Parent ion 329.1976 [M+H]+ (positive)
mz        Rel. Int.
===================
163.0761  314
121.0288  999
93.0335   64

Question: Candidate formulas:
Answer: C18H24N4O2 (+1.2 ppm), C17H28O6 (+5.3 ppm), C18H29FO2S (+9.4 ppm); 31 CHNOPSFCl formulas within 10 ppm
Question: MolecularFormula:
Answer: C18H24N4O2
Question: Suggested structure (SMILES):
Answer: c1(OCCC)ccc(C(=O)N2CCCC(c3nncn3C)C2)cc1
Question: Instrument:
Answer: Bruker timsTOF Pro 2
Question: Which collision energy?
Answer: 40 eV
Question: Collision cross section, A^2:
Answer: 185.1
